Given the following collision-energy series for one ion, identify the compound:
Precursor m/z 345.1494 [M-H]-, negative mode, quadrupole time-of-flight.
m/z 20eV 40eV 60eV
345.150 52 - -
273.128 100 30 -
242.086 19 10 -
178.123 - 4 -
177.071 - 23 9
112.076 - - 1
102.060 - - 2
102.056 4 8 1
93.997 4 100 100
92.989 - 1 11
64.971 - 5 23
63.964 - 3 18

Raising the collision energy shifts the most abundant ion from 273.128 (C12H21N2O3S-) to 93.997 (CH4NO2S-).
formula	C15H26N2O5S
smiles	CN(CCC(=O)O)S(=O)(=O)C1CCCN(C(=O)C2CCCC2)C1
